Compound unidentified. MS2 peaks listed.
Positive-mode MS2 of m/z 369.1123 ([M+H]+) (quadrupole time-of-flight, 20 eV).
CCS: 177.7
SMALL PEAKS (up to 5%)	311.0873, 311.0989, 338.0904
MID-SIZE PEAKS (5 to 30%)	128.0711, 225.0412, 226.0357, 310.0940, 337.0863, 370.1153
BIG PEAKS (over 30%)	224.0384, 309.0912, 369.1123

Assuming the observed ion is [M+H]+, M is 369.1123 - 1.0073 = 368.1050 Da.
10 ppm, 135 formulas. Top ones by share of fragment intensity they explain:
C14H14F2N6O4 +1.5 ppm, 78%
C10H19F3N2O9 +2.1 ppm, 74%
C16H20N2O6S +2.2 ppm, 82%
C19H17ClN4O2 +2.8 ppm, 34%
C14H22F2N2O3S2 +2.8 ppm, 37%
Taking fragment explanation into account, C16H20N2O6S ranks highest (+2.2 ppm; RDBE 8).
Proposed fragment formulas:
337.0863 C15H17N2O5S+, loss of methanol (CH4O)
309.0912 C14H17N2O4S+, loss of C2H4O2
224.0384 C10H10NO3S+, loss of C6H11NO3
128.0711 C6H10NO2+, loss of C10H11NO4S
Assign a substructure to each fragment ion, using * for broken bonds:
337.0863 *C(=O)C1CC(O)CN1C(=O)c1cccc(N2CCCS2(=O)=O)c1
309.0912 *C1CC(O)CN1C(=O)c1cccc(N2CCCS2(=O)=O)c1
224.0384 *C(=O)c1cccc(N2CCCS2(=O)=O)c1
128.0711 *C1CC(C(=O)OC)N(*)C1
Structure: O=C(c1cccc(N2CCCS2(=O)=O)c1)N1CC(O)CC1C(=O)OC (C16H20N2O6S).
